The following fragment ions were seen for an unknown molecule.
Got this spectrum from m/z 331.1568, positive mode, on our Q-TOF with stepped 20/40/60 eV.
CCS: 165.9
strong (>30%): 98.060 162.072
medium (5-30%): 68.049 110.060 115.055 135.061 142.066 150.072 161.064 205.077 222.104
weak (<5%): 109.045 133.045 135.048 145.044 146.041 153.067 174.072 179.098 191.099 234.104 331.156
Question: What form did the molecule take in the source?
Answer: [M+H]+
Question: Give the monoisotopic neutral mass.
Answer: 330.1492
Question: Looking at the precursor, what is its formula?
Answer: C17H20FN4O2+
Question: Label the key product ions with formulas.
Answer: 222.104 C11H13FN3O+; 205.077 C11H10FN2O+; 162.072 C10H9FN+; 161.064 C10H8FN+; 150.072 C9H9FN+; 110.060 C6H8NO+; 98.060 C5H8NO+; 68.049 C4H6N+
Question: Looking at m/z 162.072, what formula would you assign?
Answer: C10H9FN+
Question: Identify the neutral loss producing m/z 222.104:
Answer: C6H7NO
Question: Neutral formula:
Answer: C17H19FN4O2
Question: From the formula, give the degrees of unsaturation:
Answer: 10
Question: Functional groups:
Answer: urea, benzene ring, indole, aryl fluoride
Question: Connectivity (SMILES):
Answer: Cc1noc(C)c1CNC(=O)NCCc1c[nH]c2cc(F)ccc12
